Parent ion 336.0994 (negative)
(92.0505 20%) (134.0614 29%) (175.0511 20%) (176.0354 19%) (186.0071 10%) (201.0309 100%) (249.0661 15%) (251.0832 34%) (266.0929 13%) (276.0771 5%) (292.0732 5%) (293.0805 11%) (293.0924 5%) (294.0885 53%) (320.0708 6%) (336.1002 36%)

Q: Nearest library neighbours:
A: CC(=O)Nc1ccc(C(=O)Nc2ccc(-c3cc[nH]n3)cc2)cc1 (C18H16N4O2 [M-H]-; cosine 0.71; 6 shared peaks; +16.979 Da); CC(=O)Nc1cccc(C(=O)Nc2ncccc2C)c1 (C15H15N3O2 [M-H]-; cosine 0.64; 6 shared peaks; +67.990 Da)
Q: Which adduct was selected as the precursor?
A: [M-H]-
Q: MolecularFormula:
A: C18H15N3O4
Q: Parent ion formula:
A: C18H14N3O4-
Q: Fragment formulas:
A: 294.0885 C16H12N3O3-; 251.0832 C15H11N2O2-; 249.0661 C15H9N2O2-; 201.0309 C10H5N2O3-; 176.0354 C9H6NO3-; 175.0511 C9H7N2O2-; 134.0614 C8H8NO-; 92.0505 C6H6N-
Q: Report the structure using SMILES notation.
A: N(C(C)=O)c1cccc(C(=O)Nc2ccc3c(c2)C(=O)N(C)C3=O)c1
Q: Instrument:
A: Bruker timsTOF Pro 2
Q: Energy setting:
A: 40 eV
Q: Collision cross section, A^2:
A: 185.5
